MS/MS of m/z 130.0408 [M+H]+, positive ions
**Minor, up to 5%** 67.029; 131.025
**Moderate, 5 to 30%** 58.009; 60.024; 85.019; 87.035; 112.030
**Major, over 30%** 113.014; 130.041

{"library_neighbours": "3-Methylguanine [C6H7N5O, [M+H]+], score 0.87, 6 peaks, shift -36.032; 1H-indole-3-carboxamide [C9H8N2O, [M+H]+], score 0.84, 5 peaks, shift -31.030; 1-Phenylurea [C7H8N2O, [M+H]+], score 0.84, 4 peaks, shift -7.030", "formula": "C4H4FN3O", "smiles": "n1cc(F)c(N)[nH]c1=O", "name": "5-Fluorocytosine", "instrument": "Orbitrap ID-X", "collision_energy": "NCE 45%"}
